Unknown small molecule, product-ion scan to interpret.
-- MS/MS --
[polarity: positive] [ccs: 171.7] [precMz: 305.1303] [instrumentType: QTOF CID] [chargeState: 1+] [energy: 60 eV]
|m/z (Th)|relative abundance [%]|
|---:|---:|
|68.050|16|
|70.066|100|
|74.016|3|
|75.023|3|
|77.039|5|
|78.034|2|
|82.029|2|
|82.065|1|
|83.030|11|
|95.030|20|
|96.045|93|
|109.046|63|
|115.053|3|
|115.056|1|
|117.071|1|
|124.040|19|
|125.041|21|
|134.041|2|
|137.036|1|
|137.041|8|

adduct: [M+H]+
formula: C16H17FN2O3
smiles: Cc1cc(CC(=O)N2CCC(Oc3cccc(F)c3)C2)no1
